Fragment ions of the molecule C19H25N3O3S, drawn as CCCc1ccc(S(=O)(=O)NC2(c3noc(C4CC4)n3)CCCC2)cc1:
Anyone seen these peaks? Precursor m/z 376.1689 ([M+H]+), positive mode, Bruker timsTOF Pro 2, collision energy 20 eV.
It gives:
  177.1027:100 = C10H13N2O+
  266.1213:48 = C14H20NO2S+
  183.0482:8 = C9H11O2S+
  109.0770:6 = C6H9N2+
  376.1698:3 = C19H26N3O3S+
  200.0746:3 = C9H14NO2S+
CCS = 191.7
